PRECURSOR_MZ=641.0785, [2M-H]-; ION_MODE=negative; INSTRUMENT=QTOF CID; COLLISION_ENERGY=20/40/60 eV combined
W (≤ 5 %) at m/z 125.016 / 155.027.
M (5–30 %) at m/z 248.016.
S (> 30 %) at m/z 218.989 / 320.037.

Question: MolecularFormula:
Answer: C12H16ClNO5S
Question: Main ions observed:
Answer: 320.037 C12H15ClNO5S-; 248.016 C9H11ClNO3S-; 218.989 C8H8ClO3S-; 155.027 C8H8ClO-; 125.016 C7H6Cl-
Question: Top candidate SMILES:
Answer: COc1cc(C)c(S(=O)(=O)N(C)C(C)C(=O)O)cc1Cl
